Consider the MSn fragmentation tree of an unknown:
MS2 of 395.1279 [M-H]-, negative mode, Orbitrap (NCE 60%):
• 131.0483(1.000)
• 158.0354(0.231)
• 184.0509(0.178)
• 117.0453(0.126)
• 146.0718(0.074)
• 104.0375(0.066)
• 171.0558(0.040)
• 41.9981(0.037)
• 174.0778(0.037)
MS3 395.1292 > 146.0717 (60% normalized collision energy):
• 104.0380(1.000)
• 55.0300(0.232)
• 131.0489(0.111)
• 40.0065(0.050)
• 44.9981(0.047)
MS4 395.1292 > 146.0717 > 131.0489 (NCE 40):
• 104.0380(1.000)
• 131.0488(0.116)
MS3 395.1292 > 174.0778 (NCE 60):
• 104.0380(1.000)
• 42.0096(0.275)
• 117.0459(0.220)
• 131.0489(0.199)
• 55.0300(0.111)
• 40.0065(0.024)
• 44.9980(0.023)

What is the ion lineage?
C19H19N6O2S- -(C11H11NO2S)-> C8H8N5-
Question: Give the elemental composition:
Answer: C19H20N6O2S
Question: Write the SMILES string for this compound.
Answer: Cn1nnnc1-c1cccc(NC(=O)CCC(=O)N2CCc3sccc3C2)c1
